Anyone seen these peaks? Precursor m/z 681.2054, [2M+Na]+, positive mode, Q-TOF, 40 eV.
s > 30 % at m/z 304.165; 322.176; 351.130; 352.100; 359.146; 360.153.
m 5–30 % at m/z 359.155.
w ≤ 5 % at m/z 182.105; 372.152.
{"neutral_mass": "329.1097", "formula": "C15H20FNO4S"}
